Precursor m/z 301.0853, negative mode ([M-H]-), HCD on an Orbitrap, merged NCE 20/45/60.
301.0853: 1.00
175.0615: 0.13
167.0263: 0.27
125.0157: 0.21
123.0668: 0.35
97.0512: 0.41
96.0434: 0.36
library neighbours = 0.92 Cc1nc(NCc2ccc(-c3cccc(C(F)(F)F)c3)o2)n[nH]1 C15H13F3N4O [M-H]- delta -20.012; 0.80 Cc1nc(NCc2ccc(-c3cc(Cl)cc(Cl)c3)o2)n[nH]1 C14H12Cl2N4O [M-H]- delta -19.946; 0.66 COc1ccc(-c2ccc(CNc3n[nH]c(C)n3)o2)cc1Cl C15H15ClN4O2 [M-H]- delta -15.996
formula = C15H15ClN4O
fragments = 125.0157 C7H6Cl-; 97.0512 C3H5N4-; 96.0434 C3H4N4-
smiles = Cc1nc(NCc2ccc(-c3cccc(Cl)c3C)o2)n[nH]1
